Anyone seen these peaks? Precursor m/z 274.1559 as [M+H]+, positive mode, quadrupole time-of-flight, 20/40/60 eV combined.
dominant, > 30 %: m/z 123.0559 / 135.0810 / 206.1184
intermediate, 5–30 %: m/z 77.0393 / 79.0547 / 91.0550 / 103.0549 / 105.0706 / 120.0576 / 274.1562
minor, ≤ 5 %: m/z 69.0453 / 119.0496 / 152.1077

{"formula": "C15H19N3O2", "smiles": "COc1ccc(CCNC(=O)CCn2cccn2)cc1"}
